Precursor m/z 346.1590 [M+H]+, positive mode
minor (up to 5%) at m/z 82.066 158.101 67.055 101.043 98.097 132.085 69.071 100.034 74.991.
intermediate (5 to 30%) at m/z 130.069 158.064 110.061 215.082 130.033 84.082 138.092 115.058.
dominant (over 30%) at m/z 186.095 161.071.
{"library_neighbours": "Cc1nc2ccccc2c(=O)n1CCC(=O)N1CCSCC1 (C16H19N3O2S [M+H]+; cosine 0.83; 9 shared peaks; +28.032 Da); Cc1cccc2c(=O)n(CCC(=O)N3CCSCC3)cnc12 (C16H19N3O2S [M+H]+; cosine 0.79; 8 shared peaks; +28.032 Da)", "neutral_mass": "345.1511", "candidate_formulas": "C13H26F2NO5P (+0.2 ppm), C18H23N3O2S (+1.8 ppm), C10H19F4N7O2 (-5.5 ppm), C20H21F2NO2 (-6.7 ppm), C11H28N3O5PS (+8.7 ppm); 57 CHNOPSFCl formulas within 10 ppm", "formula": "C18H23N3O2S", "fragments": "215.082 C12H11N2O2+; 186.095 C9H16NOS+; 161.071 C9H9N2O+; 158.064 C7H12NOS+; 130.069 C6H12NS+; 130.033 C5H8NOS+; 110.061 C6H8NO+; 84.082 C5H10N+", "diagnostic_ions": "84.082 = tetrahydropyridinium (piperidine type)", "groups": "amide, thioether, benzene ring, piperidine, pyrimidine", "name": "8-methyl-3-{3-[4-(methylsulfanyl)piperidin-1-yl]-3-oxopropyl}-3,4-dihydroquinazolin-4-one", "smiles": "c1ccc(C)c2ncn(CCC(=O)N3CCC(SC)CC3)c(=O)c12", "instrument": "Bruker timsTOF Pro 2", "collision_energy": "40 eV", "ccs": "184.8"}
